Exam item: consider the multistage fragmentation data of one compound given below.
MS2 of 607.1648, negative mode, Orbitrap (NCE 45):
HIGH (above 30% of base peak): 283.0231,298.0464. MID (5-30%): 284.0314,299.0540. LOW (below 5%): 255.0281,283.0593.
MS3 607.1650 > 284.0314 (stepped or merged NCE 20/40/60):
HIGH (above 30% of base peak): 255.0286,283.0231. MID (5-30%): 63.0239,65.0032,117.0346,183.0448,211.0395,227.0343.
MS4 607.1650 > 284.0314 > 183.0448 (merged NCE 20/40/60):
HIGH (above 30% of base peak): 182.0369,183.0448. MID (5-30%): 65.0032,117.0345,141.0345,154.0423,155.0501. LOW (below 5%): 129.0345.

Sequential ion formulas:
C28H31O15- -(C13H23O9)-> C15H8O6-
Which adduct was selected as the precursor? [M-H]-. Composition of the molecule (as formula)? C28H32O15. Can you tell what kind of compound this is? Flavonoid glycosides. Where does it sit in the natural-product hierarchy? Shikimates and Phenylpropanoids / Flavonoids / Flavonols. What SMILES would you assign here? C1(O)C(C)OC(Oc2cc(O)c3c(=O)c(OC4OC(CO)C(O)C(O)C4O)c(-c4ccc(OC)cc4)oc3c2)C(O)C1O.
